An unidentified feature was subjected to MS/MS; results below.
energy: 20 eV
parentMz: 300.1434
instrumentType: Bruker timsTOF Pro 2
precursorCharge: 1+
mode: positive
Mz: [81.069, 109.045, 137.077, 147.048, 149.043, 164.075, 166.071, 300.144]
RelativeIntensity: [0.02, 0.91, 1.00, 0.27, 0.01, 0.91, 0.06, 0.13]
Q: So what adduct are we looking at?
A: [M+H]+
Q: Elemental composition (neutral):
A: C15H22FNO2S
Q: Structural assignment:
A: CCC(NCC1CCS(=O)(=O)CC1)c1ccccc1F
